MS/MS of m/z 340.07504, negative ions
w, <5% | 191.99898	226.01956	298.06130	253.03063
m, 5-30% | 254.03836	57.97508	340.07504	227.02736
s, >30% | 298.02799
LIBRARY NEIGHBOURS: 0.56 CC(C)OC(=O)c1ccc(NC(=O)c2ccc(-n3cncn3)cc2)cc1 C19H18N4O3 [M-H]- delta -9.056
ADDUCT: [M-H]-
NEUTRAL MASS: 341.0834
CANDIDATE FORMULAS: C14H13F2N3O5 (0.0 ppm), C10H9F6N7 (-0.1 ppm), C12H16ClN7OS (-0.7 ppm), C9H19N5O5S2 (-1.3 ppm), C17H15N3O3S (-3.2 ppm); 43 CHNOPSFCl formulas within 5 ppm
FORMULA: C17H15N3O3S
FRAGMENTS: 298.02799 C14H8N3O3S-; 254.03836 C13H8N3OS-
SMILES: CC(C)OC(=O)c1ccc2nc(NC(=O)c3cccnc3)sc2c1
NAME: isopropyl 2-[(3-pyridinylcarbonyl)amino]-1,3-benzothiazole-6-carboxylate
INSTRUMENT: Orbitrap ID-X
COLLISION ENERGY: NCE 45%
